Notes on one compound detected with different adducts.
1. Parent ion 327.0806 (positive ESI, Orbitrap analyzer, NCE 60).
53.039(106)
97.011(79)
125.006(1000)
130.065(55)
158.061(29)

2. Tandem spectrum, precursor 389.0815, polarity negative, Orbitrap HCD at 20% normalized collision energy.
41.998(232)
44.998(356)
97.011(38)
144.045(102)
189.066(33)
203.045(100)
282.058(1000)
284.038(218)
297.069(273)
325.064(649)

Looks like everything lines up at 344.0839 from 327.0806 as [M+H-H2O]+; 344.0833 from 389.0815 as [M+HCOO]- neutral.
FORMULA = C17H16N2O4S
FRAGMENTS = from the [M+H-H2O]+ precursor, 130.065 C9H8N+; 125.006 C6H5OS+; 97.011 C5H5S+
SMILES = Cc1ccc(C(=O)CC2(O)C(=O)N(CC(N)=O)c3ccccc32)s1
